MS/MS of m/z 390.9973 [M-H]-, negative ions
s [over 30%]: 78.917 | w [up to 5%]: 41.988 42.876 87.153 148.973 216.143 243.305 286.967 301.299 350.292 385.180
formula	C13H17BrN2O5S
fragments	78.917 Br-
diagnostic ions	78.917 = bromide
smiles	COc1ccc(NC(=O)NC2CS(=O)(=O)CC2OC)c(Br)c1
name	1-(2-bromo-4-methoxyphenyl)-3-(4-methoxy-1,1-dioxo-1lambda6-thiolan-3-yl)urea
instrument	Bruker timsTOF Pro 2
collision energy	60 eV
ccs	193.0
